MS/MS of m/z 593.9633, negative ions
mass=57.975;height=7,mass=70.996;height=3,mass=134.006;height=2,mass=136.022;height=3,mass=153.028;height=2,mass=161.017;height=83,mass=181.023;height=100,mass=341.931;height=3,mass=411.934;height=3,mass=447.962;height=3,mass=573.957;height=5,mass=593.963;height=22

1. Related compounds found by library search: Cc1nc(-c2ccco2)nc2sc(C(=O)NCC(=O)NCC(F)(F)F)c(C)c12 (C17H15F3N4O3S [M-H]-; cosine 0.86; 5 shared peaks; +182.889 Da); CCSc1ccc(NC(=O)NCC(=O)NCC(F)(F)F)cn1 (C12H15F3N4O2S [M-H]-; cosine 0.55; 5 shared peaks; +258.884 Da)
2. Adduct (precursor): [M-H]-
3. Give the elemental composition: C20H14Cl3F6N3O3S
4. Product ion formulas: 573.957 C20H12Cl3F5N3O3S-, 181.023 C5H4F3N2O2-, 161.017 C5H3F2N2O2-, 136.022 C7H6NS-
5. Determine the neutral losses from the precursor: FH (hydrogen fluoride) to 573.957
6. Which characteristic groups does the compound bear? amide, benzene ring, thiophene, trifluoromethyl, aryl chloride
7. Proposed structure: c1(Cl)cc(C2(C(F)(F)F)CC(c3cc(C)c(C(=O)NCC(=O)NCC(F)(F)F)s3)=NO2)cc(Cl)c1Cl
8. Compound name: Lotilaner
9. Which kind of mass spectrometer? Orbitrap ID-X
10. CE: NCE 20/30/60 merged
